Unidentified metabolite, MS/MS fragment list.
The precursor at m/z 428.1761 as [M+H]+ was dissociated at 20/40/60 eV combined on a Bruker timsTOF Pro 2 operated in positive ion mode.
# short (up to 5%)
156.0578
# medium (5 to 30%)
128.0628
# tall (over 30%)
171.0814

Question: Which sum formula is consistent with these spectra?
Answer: C21H25N5O3S
Question: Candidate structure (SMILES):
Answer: COc1ccc2cc(CN(C)C(=O)CSc3nnnn3CC3CCCO3)ccc2c1
